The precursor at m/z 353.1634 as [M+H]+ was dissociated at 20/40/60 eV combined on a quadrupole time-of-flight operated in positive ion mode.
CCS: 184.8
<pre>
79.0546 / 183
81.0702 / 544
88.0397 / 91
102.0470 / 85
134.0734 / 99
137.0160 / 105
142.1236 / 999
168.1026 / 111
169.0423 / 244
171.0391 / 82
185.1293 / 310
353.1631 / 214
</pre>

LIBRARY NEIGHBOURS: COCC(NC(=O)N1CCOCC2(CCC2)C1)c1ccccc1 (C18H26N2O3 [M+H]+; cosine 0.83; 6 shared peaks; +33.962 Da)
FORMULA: C18H25ClN2O3
FRAGMENTS: 185.1293 C9H17N2O2+; 142.1236 C8H16NO+; 81.0702 C6H9+
RDBE: 7
GROUPS: methoxy; urea; benzene ring; aryl chloride
SMILES: COCC(NC(=O)N1CCOCC2(CCC2)C1)c1ccc(Cl)cc1
